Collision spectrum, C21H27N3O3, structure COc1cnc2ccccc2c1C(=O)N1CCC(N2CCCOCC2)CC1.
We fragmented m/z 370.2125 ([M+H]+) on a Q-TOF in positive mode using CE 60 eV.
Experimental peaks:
INTENSE, over 30%: 186.0561 [C11H8NO2+],143.0376 [C9H5NO+]
MODERATE, 5 to 30%: 128.0505 [C9H6N+],115.0425 [C8H5N+]
FAINT, up to 5%: 130.0657 [C9H8N+]
Ion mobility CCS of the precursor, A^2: 188.2
